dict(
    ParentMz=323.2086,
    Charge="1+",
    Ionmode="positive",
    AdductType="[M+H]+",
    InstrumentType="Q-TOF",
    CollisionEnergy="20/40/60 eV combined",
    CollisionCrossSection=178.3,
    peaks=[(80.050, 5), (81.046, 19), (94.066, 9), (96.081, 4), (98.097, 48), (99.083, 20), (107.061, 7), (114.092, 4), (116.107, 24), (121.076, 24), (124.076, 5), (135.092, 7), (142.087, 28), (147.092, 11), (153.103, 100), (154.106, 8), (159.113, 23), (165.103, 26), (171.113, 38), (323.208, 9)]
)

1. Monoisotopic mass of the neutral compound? 322.2005
2. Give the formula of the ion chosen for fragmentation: C16H27N4O3+
3. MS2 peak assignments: 171.113 C8H15N2O2+; 153.103 C8H13N2O+; 98.097 C6H12N+
4. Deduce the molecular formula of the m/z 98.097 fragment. C6H12N+
5. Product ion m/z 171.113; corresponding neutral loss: C8H12N2O
6. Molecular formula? C16H26N4O3
7. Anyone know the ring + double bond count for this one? 6
8. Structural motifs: alcohol; urea; piperidine; pyrazole
9. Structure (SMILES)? CC1C(O)CCCN1C(=O)NCC1CCCOC1c1cn[nH]c1
